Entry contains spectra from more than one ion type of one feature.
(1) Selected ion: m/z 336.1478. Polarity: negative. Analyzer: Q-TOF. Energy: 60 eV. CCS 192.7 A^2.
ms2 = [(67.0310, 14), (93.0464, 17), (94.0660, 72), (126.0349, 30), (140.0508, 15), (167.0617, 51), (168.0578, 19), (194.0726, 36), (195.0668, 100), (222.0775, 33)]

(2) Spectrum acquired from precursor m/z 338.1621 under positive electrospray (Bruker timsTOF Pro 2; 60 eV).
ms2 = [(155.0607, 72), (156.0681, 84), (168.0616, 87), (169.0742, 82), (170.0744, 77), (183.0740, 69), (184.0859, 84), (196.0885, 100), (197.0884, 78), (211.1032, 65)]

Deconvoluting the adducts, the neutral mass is 337.1551 from 336.1478 as [M-H]-; 337.1548 from 338.1621 as [M+H]+.
FORMULA	C18H19N5O2
FRAGMENTS	from the [M+H]+ precursor, 184.0859 C11H10N3+, 156.0681 C10H8N2+, 155.0607 C10H7N2+
SMILES	Cc1nn(C)c2nc(C=Cc3ccnn3CC3CC3)cc(C(=O)O)c12
